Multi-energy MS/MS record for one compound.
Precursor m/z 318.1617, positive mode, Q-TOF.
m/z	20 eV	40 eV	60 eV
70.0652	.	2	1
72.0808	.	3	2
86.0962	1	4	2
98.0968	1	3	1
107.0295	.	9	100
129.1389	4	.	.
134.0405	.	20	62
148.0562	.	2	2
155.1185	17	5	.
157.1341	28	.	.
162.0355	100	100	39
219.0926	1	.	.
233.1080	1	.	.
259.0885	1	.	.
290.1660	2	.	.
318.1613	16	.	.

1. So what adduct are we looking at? [M+H]+
2. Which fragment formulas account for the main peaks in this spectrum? 162.0355 C9H5FNO+, 157.1341 C8H17N2O+, 155.1185 C8H15N2O+, 134.0405 C8H5FN+
3. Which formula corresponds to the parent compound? C17H20FN3O2
4. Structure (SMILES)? CCCN1CCCN(C(=O)c2cc3c(F)cccc3[nH]2)CC1=O
